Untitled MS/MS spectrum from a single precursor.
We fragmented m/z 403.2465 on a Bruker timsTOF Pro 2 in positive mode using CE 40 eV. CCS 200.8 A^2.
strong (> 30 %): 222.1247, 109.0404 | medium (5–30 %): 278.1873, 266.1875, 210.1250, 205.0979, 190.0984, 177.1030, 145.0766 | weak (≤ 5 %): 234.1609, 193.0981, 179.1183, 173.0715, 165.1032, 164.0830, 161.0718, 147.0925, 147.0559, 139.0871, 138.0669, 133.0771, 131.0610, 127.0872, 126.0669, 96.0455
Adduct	[M+H]+
Formula	C20H30N6O3
Smiles	COCCn1cc(C2C(CNC(=O)c3c[nH]c(C)n3)CC(=O)N2C(C)(C)C)cn1
